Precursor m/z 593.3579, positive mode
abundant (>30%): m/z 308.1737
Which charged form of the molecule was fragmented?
[2M+Na]+
Q: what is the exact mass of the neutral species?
285.1841
What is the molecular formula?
C17H23N3O
Instrument:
Bruker timsTOF Pro 2
Energy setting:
60 eV
CCS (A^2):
250.1
